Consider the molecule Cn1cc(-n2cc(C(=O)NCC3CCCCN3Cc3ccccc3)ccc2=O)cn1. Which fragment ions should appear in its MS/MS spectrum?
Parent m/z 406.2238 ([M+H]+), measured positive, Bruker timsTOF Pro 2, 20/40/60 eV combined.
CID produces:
m/z	abundance	Ion
91.054	88.5	C7H7+
108.056	2.5
174.067	8.8	C9H8N3O+
188.144	8.1	C13H18N+
202.062	37.3	C10H8N3O2+
266.129	8.0	C16H16N3O+
292.108	6.0
406.224	100.0	C23H28N5O2+
CCS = 204.2
